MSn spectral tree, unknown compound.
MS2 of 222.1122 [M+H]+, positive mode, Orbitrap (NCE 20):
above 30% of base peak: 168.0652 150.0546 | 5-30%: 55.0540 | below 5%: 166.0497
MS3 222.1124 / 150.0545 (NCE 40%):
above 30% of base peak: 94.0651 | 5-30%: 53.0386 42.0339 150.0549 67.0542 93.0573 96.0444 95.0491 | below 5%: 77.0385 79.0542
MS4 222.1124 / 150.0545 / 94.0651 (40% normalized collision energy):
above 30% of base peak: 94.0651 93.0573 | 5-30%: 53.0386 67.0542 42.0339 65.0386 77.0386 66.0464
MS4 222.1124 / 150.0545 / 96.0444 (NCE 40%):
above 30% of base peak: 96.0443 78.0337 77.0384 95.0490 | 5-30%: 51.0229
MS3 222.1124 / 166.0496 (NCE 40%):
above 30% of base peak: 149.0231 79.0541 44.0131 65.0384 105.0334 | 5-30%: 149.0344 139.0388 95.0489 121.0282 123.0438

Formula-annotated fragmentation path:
C12H16NO3+, minus C4H8O gives C8H8NO2+, minus C2O2 gives C6H8N+
C12H16NO3+, minus C4H8O gives C8H8NO2+, minus C3H2O gives C5H6NO+
C12H16NO3+, minus C4H8 gives C8H8NO3+
{"formula": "C12H15NO3", "smiles": "Cc1cc(C)c(C(=O)O)c(OC2CCC2)n1", "name": "2-cyclobutoxy-4,6-dimethylpyridine-3-carboxylic acid"}
